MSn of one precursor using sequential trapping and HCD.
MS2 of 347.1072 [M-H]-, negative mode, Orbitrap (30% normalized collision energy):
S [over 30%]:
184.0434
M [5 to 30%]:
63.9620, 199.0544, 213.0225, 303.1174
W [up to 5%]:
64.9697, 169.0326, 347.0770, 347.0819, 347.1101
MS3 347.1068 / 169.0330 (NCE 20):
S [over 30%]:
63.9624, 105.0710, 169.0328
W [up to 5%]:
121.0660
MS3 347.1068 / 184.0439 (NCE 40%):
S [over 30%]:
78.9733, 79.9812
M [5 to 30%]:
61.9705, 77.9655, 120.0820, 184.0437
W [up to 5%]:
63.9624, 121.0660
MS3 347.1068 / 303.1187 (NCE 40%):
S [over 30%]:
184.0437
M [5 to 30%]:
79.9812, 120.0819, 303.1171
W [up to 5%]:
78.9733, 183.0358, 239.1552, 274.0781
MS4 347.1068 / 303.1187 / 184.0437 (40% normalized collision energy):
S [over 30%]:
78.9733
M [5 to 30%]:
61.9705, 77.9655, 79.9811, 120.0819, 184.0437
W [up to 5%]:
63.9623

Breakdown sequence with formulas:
C17H19N2O4S-, minus C9H10N2O2 gives C8H9O2S-
C17H19N2O4S-, minus C9H9NO2 gives C8H10NO2S-
C17H19N2O4S-, minus CO2 gives C16H19N2O2S-, minus C8H9N gives C8H10NO2S-
1. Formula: C17H20N2O4S
2. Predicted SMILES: N(Cc1ncccc1CC)S(=O)(=O)c1cc(C(=O)O)cc(C)c1C
